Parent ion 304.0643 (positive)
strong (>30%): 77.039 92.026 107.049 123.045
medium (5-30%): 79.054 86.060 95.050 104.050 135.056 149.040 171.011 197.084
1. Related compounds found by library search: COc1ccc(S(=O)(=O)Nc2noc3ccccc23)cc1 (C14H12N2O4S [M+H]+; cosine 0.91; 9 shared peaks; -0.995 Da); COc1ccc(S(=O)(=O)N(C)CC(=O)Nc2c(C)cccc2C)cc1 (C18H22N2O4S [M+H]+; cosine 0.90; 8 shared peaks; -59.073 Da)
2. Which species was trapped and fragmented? [M+H-NH3]+
3. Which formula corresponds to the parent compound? C15H16N2O4S
4. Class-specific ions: 77.039 = phenyl
5. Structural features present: amide, methoxy, aniline nitrogen, sulfonamide, benzene ring
6. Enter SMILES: COc1ccc(S(=O)(=O)N(C)c2ccccc2C(N)=O)cc1
7. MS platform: Bruker timsTOF Pro 2
8. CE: 40 eV
9. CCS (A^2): 160.3
